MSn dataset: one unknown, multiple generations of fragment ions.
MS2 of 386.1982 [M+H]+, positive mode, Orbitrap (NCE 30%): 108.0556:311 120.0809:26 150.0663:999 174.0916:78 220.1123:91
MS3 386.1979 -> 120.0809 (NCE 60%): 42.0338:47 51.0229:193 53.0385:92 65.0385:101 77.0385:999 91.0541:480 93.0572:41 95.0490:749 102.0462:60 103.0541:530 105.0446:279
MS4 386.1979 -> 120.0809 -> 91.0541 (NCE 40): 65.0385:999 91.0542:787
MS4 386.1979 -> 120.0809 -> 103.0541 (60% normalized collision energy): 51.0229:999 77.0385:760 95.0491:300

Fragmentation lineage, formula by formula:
C23H24N5O+ -(C15H14N4O)-> C8H10N+ -(CH3N)-> C7H7+
C23H24N5O+ -(C15H14N4O)-> C8H10N+ -(H3N)-> C8H7+
- Molecular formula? C23H23N5O
- Identify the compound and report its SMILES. O=C(CCNc1ncccn1)NCC(c1ccccc1)c1c[nH]c2ccccc12
